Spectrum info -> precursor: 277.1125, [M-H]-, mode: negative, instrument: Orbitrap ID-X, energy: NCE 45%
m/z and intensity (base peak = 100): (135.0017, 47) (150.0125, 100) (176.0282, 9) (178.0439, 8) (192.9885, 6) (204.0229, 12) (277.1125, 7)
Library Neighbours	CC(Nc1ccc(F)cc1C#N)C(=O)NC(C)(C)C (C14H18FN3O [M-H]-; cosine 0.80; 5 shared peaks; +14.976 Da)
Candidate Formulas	C13H18N4OS (-1.3 ppm), C10H16F2N4O3 (+2.6 ppm), C15H19ClN2O (+4.3 ppm); 11 CHNOPSFCl formulas within 5 ppm
Formula	C13H18N4OS
Smiles	CC(Nc1ncnc2ccsc12)C(=O)NC(C)(C)C
